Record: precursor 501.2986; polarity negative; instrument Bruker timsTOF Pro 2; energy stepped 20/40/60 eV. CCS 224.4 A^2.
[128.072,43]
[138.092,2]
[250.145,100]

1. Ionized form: [2M-H]-
2. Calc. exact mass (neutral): 251.1521
3. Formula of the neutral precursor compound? C14H21NO3
4. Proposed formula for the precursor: C28H41N2O6-
5. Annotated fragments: 250.145 C14H20NO3-, 128.072 C6H10NO2-
6. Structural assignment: O=C(CC1=CCCCC1)NC1CCCC1C(=O)O
